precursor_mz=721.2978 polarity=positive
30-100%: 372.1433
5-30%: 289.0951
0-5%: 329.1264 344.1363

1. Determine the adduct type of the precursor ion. [2M+Na]+
2. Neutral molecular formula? C19H19N5O2
3. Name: N-[2-(1-cyclopropyl-1H-1,2,3,4-tetrazol-5-yl)phenyl]-2-(4-methylphenoxy)acetamide
4. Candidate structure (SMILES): Cc1ccc(OCC(=O)Nc2ccccc2-c2nnnn2C2CC2)cc1
5. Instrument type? Bruker timsTOF Pro 2
6. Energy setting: 40 eV
7. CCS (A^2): 266.9
